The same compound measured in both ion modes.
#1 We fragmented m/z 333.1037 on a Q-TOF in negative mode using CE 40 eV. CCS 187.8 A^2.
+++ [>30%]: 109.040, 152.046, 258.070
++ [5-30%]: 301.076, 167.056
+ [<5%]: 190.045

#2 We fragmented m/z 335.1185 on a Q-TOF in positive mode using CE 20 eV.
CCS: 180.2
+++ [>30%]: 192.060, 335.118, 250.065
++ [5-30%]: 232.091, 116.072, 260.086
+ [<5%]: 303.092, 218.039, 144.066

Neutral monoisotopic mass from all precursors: 334.1110 from 333.1037 as [M-H]-, 334.1112 from 335.1185 as [M+H]+.
formula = C15H18N4O3S
fragments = from the [M+H]+ precursor, 303.092 C14H15N4O2S+, 260.086 C13H14N3OS+, 232.091 C12H14N3S+, 192.060 C9H10N3S+, 116.072 C5H10NO2+
smiles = COC(=O)NC(C)(C)C(=O)Nc1nnc(Cc2ccccc2)s1
